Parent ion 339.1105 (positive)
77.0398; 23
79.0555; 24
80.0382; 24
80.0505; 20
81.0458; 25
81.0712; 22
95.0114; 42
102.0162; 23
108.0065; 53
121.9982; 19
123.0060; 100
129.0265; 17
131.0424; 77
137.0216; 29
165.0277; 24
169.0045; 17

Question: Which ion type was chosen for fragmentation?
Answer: [M+H]+
Question: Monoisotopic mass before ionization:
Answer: 338.1024
Question: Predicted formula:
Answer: C12H17F3N4O2S
Question: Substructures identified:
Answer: primary amine; sulfonamide; pyrrolidine; pyrazole; trifluoromethyl
Question: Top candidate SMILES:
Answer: Cn1nc(C(F)(F)F)cc1S(=O)(=O)N1CC(N)C2(CCC2)C1
Question: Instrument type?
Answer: Bruker timsTOF Pro 2
Question: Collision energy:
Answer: 60 eV
Question: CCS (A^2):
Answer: 177.8
